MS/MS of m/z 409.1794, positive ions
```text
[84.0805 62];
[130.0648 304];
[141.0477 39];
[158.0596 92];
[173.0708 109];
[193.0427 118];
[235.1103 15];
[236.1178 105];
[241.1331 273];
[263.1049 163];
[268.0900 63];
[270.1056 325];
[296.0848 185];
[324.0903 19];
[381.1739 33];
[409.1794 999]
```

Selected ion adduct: [M+H]+. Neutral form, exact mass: 408.1732. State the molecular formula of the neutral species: C21H24N6OS. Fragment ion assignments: 141.0477 C6H9N2S+, 84.0805 C5H10N+. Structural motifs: amide, thioether, benzene ring, pyrimidine. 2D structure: n1(-c2ccccc2)nnc(C(=O)NC2CCCC2)c1CSc1nc(C)cc(C)n1. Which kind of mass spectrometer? Orbitrap ID-X. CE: 20% (normalized).
